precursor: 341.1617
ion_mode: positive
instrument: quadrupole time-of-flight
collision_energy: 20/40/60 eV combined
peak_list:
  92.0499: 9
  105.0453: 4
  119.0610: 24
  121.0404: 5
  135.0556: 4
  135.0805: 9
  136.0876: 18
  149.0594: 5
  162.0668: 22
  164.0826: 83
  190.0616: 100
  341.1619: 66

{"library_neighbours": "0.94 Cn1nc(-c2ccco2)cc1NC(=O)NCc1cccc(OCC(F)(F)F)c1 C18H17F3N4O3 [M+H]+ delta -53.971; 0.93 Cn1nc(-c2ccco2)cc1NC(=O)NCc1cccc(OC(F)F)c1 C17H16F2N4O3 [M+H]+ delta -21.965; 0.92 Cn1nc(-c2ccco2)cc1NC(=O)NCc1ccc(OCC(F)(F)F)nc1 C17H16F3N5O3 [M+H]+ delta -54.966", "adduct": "[M+H]+", "formula": "C18H20N4O3", "smiles": "CCOc1cccc(CNC(=O)Nc2cc(-c3ccco3)nn2C)c1"}
